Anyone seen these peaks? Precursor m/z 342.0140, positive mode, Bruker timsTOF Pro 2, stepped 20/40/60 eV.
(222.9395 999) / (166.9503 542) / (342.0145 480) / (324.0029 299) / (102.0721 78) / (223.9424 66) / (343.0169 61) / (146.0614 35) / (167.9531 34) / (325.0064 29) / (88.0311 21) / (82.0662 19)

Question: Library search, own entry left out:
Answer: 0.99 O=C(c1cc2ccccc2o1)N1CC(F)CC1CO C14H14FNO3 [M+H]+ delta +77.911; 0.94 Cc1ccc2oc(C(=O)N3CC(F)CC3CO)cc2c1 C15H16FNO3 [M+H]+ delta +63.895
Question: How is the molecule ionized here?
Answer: [M+H]+
Question: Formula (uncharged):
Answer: C14H13BrFNO3
Question: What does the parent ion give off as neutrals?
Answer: H2O (water) to 324.0029
Question: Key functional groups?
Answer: amide, alcohol, benzene ring, pyrrolidine, furan, aryl bromide
Question: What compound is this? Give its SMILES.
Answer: O=C(c1cc2cc(Br)ccc2o1)N1CC(F)CC1CO
